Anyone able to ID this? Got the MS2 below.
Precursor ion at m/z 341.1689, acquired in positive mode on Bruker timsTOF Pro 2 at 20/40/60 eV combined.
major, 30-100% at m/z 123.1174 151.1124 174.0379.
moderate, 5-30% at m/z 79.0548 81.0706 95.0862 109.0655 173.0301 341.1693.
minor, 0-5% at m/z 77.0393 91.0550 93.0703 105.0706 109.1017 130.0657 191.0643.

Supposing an [M+H]+ ion, M works out to 341.1689 - 1.0073 = 340.1616 Da.
Of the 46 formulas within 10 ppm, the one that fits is C20H24N2OS (+2.0 ppm, RDBE 10).
What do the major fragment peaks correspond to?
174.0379 C10H8NS+, loss of C10H17NO
173.0301 C10H7NS+, loss of C10H18NO
151.1124 C10H15O+, loss of C10H10N2S
123.1174 C9H15+, loss of C11H10N2OS
81.0706 C6H9+, loss of C14H16N2OS
Which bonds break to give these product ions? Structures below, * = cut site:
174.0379 *C(c1ccccc1)c1nccs1
173.0301 *C(c1ccccc1)c1nccs1
151.1124 *C(=O)C1C(C=C(C)C)C1(C)C
123.1174 *C1C(C=C(C)C)C1(C)C
Solution: 2,2-dimethyl-3-(2-methylprop-1-en-1-yl)-N-[phenyl(1,3-thiazol-2-yl)methyl]cyclopropane-1-carboxamide (C20H24N2OS), SMILES CC(C)=CC1C(C(=O)NC(c2ccccc2)c2nccs2)C1(C)C.
